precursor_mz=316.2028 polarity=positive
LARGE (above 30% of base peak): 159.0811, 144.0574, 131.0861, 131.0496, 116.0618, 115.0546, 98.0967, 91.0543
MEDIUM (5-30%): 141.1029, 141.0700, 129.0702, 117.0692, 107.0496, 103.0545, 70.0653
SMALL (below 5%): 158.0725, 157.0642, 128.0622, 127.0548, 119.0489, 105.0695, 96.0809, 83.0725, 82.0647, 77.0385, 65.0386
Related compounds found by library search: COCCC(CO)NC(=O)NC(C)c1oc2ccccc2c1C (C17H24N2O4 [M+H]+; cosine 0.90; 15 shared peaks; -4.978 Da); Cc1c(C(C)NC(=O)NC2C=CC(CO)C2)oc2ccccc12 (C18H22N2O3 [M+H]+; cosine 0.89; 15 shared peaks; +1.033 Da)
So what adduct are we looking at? [M+H]+
Possible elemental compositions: C13H28F3N3S (-0.3 ppm), C18H25N3O2 (+2.7 ppm), C15H26F5N (-9.6 ppm); 18 CHNOPSFCl formulas within 10 ppm
Chemical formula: C18H25N3O2
Q: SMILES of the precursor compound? Cc1c(C(C)NC(=O)NC2CCN(C)CC2)oc2ccccc12
Instrument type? Bruker timsTOF Pro 2
Collision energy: 60 eV
Collision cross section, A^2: 176.3
